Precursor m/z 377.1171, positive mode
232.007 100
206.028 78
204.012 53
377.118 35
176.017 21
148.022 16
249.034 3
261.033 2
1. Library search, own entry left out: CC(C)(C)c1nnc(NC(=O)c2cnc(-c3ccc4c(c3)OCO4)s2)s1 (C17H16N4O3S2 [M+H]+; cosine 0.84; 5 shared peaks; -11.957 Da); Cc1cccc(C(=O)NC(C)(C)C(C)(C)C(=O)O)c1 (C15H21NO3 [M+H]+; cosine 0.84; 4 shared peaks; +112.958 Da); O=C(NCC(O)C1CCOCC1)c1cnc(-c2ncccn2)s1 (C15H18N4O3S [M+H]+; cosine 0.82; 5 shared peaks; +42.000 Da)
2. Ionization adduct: [M+H]+
3. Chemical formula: C18H20N2O5S
4. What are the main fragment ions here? 232.007 C11H6NO3S+, 206.028 C10H8NO2S+, 204.012 C10H6NO2S+, 176.017 C9H6NOS+, 148.022 C8H6NS+
5. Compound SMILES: O=C(NCC1(CO)CCOCC1)c1cnc(-c2ccc3c(c2)OCO3)s1
6. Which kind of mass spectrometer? Bruker timsTOF Pro 2
7. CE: 40 eV
8. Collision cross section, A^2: 195.0
